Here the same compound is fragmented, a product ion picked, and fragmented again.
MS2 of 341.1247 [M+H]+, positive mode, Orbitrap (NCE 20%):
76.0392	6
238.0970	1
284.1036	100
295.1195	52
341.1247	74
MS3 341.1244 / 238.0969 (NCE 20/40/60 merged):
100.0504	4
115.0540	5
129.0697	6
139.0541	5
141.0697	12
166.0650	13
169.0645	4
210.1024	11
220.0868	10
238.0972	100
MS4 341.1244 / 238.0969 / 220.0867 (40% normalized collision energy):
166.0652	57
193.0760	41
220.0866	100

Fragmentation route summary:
C17H17N4O4+, minus C3H5NO3 gives C14H12N3O+, minus H2O gives C14H10N3+
1. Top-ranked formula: C17H16N4O4
2. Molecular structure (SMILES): O=C(O)CNC(=O)c1c(=O)cc(CCc2ccccc2)n2[nH]cnc12
3. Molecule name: Enarodustat
